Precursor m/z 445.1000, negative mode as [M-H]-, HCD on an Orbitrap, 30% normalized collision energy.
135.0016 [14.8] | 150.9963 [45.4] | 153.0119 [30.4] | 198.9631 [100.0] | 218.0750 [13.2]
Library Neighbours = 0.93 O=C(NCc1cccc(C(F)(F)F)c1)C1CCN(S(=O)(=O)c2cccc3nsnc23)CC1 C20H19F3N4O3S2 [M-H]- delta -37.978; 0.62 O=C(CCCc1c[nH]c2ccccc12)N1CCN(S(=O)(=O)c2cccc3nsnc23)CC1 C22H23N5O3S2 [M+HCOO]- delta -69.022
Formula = C20H22N4O4S2
Precursor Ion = C20H21N4O4S2-
Fragments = 198.9631 C6H3N2O2S2-, 135.0016 C6H3N2S-
Groups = amide; methoxy; sulfonamide; benzene ring; piperidine
Smiles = c1(OC)cccc(CNC(=O)C2CCCN(S(=O)(=O)c3cccc4nsnc34)C2)c1
